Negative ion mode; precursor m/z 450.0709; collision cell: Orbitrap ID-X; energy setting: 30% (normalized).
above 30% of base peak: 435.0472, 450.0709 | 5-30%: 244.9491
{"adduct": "[M-H]-", "neutral_mass": "451.0791", "candidate_formulas": "C20H22ClN3O3S2 (-2.1 ppm), C20H19ClF5NOS (-3.2 ppm), C16H24Cl2N5O2PS (+3.6 ppm); 174 CHNOPSFCl formulas within 5 ppm", "formula": "C20H22ClN3O3S2", "fragments": "435.0472 C19H18ClN3O3S2-", "smiles": "COc1ccc(NS(=O)(=O)c2sc3ccc(Cl)cc3c2C)cc1N1CCNCC1"}
